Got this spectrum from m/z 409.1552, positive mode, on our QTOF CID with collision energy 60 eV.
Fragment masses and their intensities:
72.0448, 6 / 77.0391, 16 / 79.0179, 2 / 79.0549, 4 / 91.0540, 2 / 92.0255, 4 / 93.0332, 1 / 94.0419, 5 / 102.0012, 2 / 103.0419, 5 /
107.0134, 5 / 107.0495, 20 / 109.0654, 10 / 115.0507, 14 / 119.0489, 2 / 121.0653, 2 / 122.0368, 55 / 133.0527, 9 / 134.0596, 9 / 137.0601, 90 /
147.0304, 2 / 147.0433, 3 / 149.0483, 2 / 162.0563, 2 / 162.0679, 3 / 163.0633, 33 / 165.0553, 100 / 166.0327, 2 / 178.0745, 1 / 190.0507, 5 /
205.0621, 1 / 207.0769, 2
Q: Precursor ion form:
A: [M+H]+
Q: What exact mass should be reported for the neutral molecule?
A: 408.1467
Q: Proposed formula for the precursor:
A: C18H25N4O5S+
Q: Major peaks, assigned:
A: 137.0601 C8H9O2+, 115.0507 C4H7N2O2+, 109.0654 C7H9O+, 107.0495 C7H7O+, 77.0391 C6H5+
Q: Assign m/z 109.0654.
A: C7H9O+
Q: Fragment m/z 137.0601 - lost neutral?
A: C10H16N4O3S
Q: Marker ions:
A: 77.0391 = phenyl
Q: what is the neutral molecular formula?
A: C18H24N4O5S
Q: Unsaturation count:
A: 9
Q: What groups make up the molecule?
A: amide, methoxy, urea, thioether, benzene ring
Q: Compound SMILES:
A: COc1cc(OC)cc(-c2nnc(SC(C)C(=O)NC(=O)NC(C)(C)C)o2)c1
Q: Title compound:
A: 3-tert-butyl-1-(2-{[5-(3,5-dimethoxyphenyl)-1,3,4-oxadiazol-2-yl]sulfanyl}propanoyl)urea
